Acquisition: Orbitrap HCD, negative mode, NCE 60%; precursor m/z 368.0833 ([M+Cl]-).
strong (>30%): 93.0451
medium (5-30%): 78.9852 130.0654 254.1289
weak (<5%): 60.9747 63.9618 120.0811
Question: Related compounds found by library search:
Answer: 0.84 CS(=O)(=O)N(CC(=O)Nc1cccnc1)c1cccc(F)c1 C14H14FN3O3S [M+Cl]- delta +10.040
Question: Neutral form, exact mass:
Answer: 333.1147
Question: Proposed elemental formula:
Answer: C16H19N3O3S
Question: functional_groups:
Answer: amide, aniline nitrogen, sulfonamide, benzene ring, pyridine
Question: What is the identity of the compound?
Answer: 2-[2,5-dimethyl(methylsulfonyl)anilino]-N-(3-pyridinyl)acetamide
Question: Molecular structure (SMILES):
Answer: Cc1ccc(C)c(N(CC(=O)Nc2cccnc2)S(C)(=O)=O)c1
